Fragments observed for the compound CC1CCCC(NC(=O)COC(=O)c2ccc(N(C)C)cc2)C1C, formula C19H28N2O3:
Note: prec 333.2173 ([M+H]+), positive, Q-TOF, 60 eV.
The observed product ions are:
77.0386 [6]
79.0542 [9]
81.0701 [3]
106.0653 [19]
120.0804 [2]
134.0604 [100]
148.0762 [4]
150.0555 [24]
151.0634 [94]
164.0709 [2]
166.0865 [16]
CCS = 200.5
